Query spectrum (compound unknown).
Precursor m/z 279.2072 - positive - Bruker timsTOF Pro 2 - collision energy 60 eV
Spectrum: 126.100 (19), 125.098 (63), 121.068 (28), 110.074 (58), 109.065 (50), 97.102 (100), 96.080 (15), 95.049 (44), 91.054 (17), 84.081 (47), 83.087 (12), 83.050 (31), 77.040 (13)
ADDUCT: [M+H]+
NEUTRAL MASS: 278.1994
PRECURSOR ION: C16H27N2O2+
FORMULA: C16H26N2O2
RDBE: 5
SMILES: O=C1CCC(NC(=O)C2C(C)(C)C2(C)C)C2(CCC2)N1
